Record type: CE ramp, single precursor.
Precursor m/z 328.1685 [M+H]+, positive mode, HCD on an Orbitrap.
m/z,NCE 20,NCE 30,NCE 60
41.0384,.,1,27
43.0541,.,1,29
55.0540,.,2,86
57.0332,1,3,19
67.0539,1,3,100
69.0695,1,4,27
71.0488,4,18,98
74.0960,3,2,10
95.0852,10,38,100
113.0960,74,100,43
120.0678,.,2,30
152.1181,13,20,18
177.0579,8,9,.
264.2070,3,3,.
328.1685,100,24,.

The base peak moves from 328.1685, C15H26N3O3S+, at the lowest energy to 67.0539, C5H7+, at the highest.
{"formula": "C15H25N3O3S", "name": "1-[2-(oxan-3-yl)ethanesulfonyl]-3-(1H-pyrazol-5-yl)piperidine", "smiles": "O=S(=O)(CCC1CCCOC1)N1CCCC(c2ccn[nH]2)C1"}
